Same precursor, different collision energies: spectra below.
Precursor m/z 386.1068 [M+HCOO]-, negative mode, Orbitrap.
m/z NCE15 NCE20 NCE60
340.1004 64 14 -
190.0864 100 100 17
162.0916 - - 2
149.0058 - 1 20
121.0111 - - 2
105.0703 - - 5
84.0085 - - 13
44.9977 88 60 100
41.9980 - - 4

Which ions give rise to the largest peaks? 340.1004 C19H18NO3S-; 190.0864 C11H12NO2-; 149.0058 C8H5OS-; 84.0085 C3H2NO2-
Elemental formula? C19H19NO3S
Any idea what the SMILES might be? Cc1ccc(C(=O)NCC(O)c2cc(-c3ccco3)cs2)c(C)c1
